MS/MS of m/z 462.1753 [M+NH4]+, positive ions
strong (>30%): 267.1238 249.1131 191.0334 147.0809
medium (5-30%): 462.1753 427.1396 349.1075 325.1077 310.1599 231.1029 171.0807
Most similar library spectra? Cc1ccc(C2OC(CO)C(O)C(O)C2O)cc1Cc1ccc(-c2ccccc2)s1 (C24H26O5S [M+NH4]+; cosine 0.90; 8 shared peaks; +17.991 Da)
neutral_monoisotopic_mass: 444.1407
Determine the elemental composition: C24H25FO5S
Main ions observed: 267.1238 C14H19O5+, 171.0807 C12H11O+, 147.0809 C10H11O+
Predicted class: Carbohydrates and carbohydrate conjugates
Functional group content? alcohol, benzene ring, thiophene, aryl fluoride
Compound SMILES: Cc1ccc(C2OC(CO)C(O)C(O)C2O)cc1Cc1ccc(-c2ccc(F)cc2)s1
Common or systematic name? Canagliflozin
Instrument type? Orbitrap ID-X
Collision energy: 15% (normalized)
